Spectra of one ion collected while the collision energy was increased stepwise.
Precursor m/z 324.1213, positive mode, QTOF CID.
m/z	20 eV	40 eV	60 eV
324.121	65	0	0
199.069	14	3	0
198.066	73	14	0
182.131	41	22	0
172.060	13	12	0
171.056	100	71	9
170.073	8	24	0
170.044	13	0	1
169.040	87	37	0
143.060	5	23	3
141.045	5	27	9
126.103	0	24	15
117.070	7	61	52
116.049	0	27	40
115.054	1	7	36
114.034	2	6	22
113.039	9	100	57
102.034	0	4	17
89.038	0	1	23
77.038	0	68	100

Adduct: [M+H]+
Formula: C15H13N7O2
Name: 3-[(3-ethyl-1,2,4-oxadiazol-5-yl)methyl]-7-phenyl-3H,4H,7H-pyrazolo[3,4-d][1,2,3]triazin-4-one
Smiles: CCc1noc(Cn2nnc3c(cnn3-c3ccccc3)c2=O)n1
